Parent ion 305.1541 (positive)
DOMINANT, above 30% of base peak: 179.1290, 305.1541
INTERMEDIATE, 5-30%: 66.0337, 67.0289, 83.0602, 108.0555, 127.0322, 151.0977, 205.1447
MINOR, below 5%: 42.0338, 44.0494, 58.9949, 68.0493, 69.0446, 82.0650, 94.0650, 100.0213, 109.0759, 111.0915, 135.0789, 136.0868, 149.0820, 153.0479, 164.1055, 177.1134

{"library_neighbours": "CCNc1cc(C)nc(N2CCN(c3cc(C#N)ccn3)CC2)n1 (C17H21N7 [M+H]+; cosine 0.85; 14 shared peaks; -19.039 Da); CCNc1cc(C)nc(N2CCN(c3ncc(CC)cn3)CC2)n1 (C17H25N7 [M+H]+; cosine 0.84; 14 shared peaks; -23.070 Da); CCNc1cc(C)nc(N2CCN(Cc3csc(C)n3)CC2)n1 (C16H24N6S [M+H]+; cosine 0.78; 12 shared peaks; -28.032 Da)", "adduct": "[M+H]+", "formula": "C14H20N6S", "rdbe": "8", "instrument": "Orbitrap ID-X, MSn scans merged into one pseudo-MS2", "collision_energy": "NCE 20/40/45/60 merged"}
